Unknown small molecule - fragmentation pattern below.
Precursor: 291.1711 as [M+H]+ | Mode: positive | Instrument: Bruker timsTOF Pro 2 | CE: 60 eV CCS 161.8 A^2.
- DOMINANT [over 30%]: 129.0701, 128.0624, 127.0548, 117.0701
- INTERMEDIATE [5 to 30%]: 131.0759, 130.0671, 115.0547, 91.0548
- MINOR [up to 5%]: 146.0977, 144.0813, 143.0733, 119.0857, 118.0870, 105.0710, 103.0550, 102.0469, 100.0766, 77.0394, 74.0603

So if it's [M+H]+, the molecule itself is 291.1711 - 1.0073 = 290.1638 Da.
Accurate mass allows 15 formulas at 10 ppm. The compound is C16H22N2O3 (+2.7 ppm, 7 rings plus double bonds).
MS2 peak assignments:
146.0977 C10H12N+, loss of C6H11NO3
144.0813 C10H10N+, loss of C6H13NO3
130.0671 C9H8N+, loss of C7H15NO3
129.0701 C10H9+, loss of C6H14N2O3
128.0624 C10H8+, loss of C6H15N2O3
127.0548 C10H7+, loss of C6H16N2O3
117.0701 C9H9+, loss of C7H14N2O3
115.0547 C9H7+, loss of C7H16N2O3
91.0548 C7H7+, loss of C9H16N2O3; benzyl/tropylium
Cleaved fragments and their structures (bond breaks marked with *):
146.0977 *Cc1cccc2c1CCNC2
144.0813 *Cc1cccc2c1CCNC2
130.0671 *c1cccc2c1CCNC2
We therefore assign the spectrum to O=C(Cc1cccc2c1CCNC2)N1CCOC(CO)C1, a compound of formula C16H22N2O3.
